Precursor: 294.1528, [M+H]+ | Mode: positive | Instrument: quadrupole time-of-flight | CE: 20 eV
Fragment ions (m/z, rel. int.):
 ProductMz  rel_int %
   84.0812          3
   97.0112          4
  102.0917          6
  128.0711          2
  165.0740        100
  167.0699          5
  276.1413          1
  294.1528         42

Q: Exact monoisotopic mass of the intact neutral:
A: 293.1449
Q: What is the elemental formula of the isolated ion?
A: C16H24NO2S+
Q: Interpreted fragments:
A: 165.0740 C10H13S+, 102.0917 C5H12NO+, 97.0112 C5H5S+
Q: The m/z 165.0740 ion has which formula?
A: C10H13S+
Q: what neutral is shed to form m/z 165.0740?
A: C6H11NO2
Q: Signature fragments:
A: 84.0812 = tetrahydropyridinium (piperidine type)
Q: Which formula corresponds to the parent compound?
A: C16H23NO2S
Q: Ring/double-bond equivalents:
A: 6
Q: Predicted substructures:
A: amide, alcohol, piperidine, thiophene
Q: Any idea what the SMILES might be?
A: O=C(N1CCC(O)CC1)C1(c2cccs2)CCCCC1
Q: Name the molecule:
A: 1-[1-(thiophen-2-yl)cyclohexanecarbonyl]piperidin-4-ol
